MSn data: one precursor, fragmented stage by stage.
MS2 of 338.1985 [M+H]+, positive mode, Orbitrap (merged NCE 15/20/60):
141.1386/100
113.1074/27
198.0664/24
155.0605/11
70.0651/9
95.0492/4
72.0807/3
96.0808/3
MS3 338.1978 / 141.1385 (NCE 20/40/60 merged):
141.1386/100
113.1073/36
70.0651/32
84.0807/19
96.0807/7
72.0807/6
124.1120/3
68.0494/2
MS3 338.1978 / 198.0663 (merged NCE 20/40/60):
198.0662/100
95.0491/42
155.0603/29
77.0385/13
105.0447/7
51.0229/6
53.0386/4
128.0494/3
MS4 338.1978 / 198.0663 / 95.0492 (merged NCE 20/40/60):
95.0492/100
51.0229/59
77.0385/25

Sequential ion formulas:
C19H24N5O+, minus C11H7N3O gives C8H17N2+
C19H24N5O+, minus C8H16N2 gives C11H8N3O+
Elemental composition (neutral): C19H23N5O. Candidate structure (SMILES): O=C(Nc1ccc(-c2ccccc2)nn1)N1CCC(N2CCCC2)C1.
